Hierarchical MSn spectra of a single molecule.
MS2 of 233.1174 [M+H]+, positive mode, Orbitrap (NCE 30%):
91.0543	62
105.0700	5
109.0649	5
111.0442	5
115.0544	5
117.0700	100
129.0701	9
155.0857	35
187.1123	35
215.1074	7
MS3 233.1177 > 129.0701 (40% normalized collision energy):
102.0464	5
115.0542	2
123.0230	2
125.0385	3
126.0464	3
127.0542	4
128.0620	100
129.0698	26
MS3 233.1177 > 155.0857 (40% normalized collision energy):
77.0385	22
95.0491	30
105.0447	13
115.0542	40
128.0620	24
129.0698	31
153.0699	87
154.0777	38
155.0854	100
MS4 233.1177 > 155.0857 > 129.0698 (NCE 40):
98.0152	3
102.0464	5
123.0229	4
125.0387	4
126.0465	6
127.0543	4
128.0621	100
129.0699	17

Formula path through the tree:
C14H17O3+ -(C4H8O3)-> C10H9+
C14H17O3+ -(C2H6O3)-> C12H11+ -(C2H2)-> C10H9+
Q: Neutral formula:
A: C14H16O3
Q: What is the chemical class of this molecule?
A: Kavalactones
Q: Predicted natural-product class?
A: Shikimates and Phenylpropanoids; Styrylpyrones; Kavalactones and derivatives
Q: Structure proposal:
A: COC1=CC(=O)OC(CCc2ccccc2)C1
Q: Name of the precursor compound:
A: Dihydrokavain
Q: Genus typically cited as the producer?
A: Piper
